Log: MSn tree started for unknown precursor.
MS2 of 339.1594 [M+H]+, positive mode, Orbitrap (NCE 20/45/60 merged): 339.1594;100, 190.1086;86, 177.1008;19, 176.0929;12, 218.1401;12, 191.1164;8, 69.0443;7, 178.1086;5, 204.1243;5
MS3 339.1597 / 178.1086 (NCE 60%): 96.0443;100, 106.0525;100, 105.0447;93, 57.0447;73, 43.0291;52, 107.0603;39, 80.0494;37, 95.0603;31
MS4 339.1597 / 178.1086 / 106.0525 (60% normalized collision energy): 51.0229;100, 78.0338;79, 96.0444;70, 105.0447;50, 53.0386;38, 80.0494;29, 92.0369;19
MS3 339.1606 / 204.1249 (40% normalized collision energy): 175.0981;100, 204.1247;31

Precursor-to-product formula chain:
C14H23N6O2S+, minus C6H11NO2S gives C8H12N5+
C14H23N6O2S+, minus C4H9NO2S gives C10H14N5+
Identify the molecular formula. C14H22N6O2S. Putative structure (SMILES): CCS(=O)(=O)N1CCN(c2nnc(-c3cccn3C)n2C)CC1.
